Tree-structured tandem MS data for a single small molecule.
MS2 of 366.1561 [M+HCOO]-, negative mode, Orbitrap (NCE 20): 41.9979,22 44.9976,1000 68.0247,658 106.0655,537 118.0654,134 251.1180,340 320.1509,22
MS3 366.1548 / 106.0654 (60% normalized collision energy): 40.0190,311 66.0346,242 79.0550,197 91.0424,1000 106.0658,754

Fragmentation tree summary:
C19H20N5O3-, minus C12H12N4O3 gives C7H8N-
Assigned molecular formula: C18H19N5O. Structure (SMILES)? Cc1cccc(NC(=O)NC(Cn2nccn2)c2ccccc2)c1.
